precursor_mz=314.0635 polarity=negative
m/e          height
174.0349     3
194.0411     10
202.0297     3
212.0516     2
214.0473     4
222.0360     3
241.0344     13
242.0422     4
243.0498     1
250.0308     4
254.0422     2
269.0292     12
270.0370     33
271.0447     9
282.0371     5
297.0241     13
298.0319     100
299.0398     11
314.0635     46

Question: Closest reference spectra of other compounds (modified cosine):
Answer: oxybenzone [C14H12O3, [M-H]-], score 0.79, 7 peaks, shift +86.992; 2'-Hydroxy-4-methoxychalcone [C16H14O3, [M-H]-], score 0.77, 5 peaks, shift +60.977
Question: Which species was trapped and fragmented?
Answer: [M-H]-
Question: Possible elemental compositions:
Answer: C17H11F2NO3 (+0.2 ppm), C11H13N3O8 (+1.6 ppm), C12H12ClF2N5O (+3.0 ppm), C10H18ClNO8 (-4.2 ppm); 31 CHNOPSFCl formulas within 5 ppm
Question: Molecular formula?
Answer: C17H11F2NO3
Question: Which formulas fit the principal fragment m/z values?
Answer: 299.0398 C16H7F2NO3-; 298.0319 C16H6F2NO3-; 270.0370 C15H6F2NO2-
Question: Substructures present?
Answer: ketone, methoxy, benzene ring, pyridine, aryl fluoride
Question: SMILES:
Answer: COc1ccc(C(=O)c2c[nH]c3cc(F)c(F)cc3c2=O)cc1
Question: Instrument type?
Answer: Orbitrap ID-X, MSn scans merged into one pseudo-MS2
Question: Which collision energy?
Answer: NCE 20/40/45/60 merged
